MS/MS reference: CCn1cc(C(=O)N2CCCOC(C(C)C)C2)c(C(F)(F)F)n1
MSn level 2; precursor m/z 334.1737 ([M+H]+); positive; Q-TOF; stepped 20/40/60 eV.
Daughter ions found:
[
87.005 : 6
143.006 : 9
163.012 : 97
191.044 : 100
249.087 : 6
278.112 : 6
314.169 : 9
334.174 : 62
]
